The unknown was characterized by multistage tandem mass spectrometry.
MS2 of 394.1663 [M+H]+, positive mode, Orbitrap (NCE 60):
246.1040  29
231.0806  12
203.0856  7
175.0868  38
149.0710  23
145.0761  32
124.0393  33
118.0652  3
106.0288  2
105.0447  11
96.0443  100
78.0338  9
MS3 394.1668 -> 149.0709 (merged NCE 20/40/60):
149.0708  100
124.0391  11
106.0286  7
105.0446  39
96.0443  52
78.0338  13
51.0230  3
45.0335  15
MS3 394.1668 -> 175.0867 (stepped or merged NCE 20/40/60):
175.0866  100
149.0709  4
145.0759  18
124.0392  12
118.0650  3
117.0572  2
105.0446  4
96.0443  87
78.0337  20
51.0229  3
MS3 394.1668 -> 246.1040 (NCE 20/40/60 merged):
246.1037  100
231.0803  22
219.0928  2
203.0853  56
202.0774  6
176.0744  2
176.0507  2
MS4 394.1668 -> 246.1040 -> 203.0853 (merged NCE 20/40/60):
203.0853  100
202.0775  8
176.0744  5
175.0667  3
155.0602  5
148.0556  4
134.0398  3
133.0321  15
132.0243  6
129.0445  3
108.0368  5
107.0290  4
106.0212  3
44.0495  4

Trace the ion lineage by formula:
C21H21FN5O2+ -(C13H12FN3O)-> C8H9N2O+
C21H21FN5O2+ -(C11H10FN3O)-> C10H11N2O+
C21H21FN5O2+ -(C8H8N2O)-> C13H13FN3O+ -(C2H3O)-> C11H10FN3+
FORMULA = C21H20FN5O2
SMILES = COc1ccc(-c2ncnc(N3CCN(C(=O)c4ccccn4)CC3)c2F)cc1
